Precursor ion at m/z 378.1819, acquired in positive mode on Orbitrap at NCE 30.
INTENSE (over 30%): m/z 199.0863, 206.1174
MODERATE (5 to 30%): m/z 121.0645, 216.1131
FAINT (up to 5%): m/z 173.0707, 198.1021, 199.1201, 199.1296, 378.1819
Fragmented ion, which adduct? [M+H]+
Molecular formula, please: C22H23N3O3
Write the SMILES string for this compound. COc1ccc(CCC(=O)NCCn2nc(-c3ccccc3)ccc2=O)cc1
